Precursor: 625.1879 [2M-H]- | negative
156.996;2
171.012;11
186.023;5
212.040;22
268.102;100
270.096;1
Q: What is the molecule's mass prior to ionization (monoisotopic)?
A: 313.0984
Q: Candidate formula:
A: C14H19NO5S
Q: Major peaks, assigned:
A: 268.102 C13H18NO3S-; 212.040 C9H10NO3S-; 186.023 C7H8NO3S-; 171.012 C7H7O3S-
Q: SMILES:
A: COc1cccc(S(=O)(=O)N2CC(C(=O)O)CCC2C)c1
Q: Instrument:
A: Bruker timsTOF Pro 2
Q: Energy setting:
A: 60 eV
Q: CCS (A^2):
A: 234.8
